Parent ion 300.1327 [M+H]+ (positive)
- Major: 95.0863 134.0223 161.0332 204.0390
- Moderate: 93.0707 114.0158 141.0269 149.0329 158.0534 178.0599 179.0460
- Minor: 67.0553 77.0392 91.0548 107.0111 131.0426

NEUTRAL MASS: 299.1245
FORMULA: C14H16F3N3O
SMILES: O=C(NCc1nccc(C(F)(F)F)n1)C(C1CC1)C1CC1
NAME: 2,2-dicyclopropyl-N-{[4-(trifluoromethyl)pyrimidin-2-yl]methyl}acetamide
INSTRUMENT: Bruker timsTOF Pro 2
COLLISION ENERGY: 40 eV
CCS: 163.6
